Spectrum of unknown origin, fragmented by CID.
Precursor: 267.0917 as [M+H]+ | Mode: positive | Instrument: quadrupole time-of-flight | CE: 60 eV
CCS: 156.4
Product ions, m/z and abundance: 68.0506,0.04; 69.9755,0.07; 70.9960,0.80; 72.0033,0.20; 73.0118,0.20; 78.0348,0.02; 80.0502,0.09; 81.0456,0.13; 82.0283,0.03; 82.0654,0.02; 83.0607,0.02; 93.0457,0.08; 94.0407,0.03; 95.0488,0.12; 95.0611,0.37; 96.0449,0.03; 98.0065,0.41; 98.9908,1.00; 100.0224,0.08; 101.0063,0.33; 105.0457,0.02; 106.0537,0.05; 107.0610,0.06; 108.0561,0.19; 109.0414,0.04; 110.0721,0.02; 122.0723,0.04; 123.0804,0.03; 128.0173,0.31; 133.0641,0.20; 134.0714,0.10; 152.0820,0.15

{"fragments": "128.0173 C5H6NOS+, 108.0561 C5H6N3+, 98.9908 C4H3OS+, 98.0065 C4H4NS+, 95.0611 C5H7N2+", "formula": "C11H14N4O2S", "rdbe": "7", "smiles": "COc1nscc1CN(C)c1nccc(CO)n1"}
